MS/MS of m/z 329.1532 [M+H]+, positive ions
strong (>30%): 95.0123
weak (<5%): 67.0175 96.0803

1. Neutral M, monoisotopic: 328.1457
2. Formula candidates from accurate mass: C15H24N2O4S (+0.7 ppm), C13H26F2N2OS2 (+1.4 ppm), C18H20F4O (+2.7 ppm), C13H29O5PS (-4.3 ppm), C16H25FN2S2 (+4.9 ppm); 26 CHNOPSFCl formulas within 5 ppm
3. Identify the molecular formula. C15H24N2O4S
4. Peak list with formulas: 95.0123 C5H3O2+
5. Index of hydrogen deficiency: 5
6. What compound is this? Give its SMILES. CCCCS(=O)(=O)NCC1CCN(C(=O)c2ccoc2)CC1
7. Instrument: Orbitrap ID-X
8. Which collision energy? 60% (normalized)
